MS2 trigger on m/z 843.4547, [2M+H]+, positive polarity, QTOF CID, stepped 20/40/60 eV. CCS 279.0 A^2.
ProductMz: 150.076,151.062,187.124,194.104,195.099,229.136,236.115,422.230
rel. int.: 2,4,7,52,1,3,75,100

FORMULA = C22H27N7O2
SMILES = Cc1nn(Cc2ccccc2)c(C)c1C1COCCN1C(=O)c1nc2n(n1)CCCN2
